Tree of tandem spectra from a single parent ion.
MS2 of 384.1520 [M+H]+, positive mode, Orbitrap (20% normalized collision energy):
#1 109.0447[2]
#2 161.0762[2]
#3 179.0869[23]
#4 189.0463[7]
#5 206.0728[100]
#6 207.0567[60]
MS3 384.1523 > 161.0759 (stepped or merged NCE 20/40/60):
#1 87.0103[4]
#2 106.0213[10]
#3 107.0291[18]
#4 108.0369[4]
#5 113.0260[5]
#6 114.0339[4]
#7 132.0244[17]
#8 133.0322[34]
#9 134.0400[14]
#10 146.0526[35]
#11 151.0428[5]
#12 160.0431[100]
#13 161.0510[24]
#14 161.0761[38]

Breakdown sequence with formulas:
C21H20F2N3O2+ -(C10H10FN3O2)-> C11H10F+
FORMULA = C21H19F2N3O2
SMILES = O=C(NC1(c2ccc(F)cc2)CCOCC1)c1ccn(-c2ccccc2F)n1
